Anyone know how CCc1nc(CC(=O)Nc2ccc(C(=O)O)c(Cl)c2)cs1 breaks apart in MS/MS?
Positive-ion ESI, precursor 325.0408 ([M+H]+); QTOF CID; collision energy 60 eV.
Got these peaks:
[
(70.9966 658)
(90.0348 143) <C6H4N+>
(93.0581 29) <C6H7N+>
(99.0007 228)
(126.0113 224) <C6H5ClN+>
(126.0382 1000) <C6H8NS+>
(154.0064 336) <C7H5ClNO+>
]
Ion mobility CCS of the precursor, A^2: 180.0
